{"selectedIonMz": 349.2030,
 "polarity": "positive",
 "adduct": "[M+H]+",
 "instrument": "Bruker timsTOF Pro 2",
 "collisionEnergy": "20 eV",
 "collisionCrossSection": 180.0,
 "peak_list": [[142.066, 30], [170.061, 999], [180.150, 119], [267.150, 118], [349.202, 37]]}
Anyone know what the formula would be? C21H24N4O. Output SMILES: c1nn(CC2CCCCN2C(=O)Cc2cccc3cccnc23)cc1C.
